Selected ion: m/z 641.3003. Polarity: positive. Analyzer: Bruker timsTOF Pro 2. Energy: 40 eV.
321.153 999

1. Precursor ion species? [2M+H]+
2. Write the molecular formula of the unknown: C13H19F3N4O2
3. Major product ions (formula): 321.153 C13H20F3N4O2+
